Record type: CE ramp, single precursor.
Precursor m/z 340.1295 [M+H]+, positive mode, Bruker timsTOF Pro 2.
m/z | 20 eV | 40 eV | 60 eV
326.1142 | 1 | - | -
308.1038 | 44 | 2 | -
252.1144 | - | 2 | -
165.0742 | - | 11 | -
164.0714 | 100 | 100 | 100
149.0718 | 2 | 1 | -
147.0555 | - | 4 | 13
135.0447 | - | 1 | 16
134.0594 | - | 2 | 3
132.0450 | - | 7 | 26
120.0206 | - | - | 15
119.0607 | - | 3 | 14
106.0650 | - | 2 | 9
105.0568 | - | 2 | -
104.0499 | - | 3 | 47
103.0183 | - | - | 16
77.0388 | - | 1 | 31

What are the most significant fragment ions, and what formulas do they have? 308.1038 C17H14N3O3+; 164.0714 C9H10NO2+; 147.0555 C8H7N2O+; 135.0447 C8H7O2+; 132.0450 C8H6NO+; 119.0607 C7H7N2+; 104.0499 C7H6N+; 103.0183 C7H3O+. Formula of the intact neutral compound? C18H17N3O4. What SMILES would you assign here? COC(=O)c1cccc(NCC(=O)N2CC(=O)Nc3ccccc32)c1.
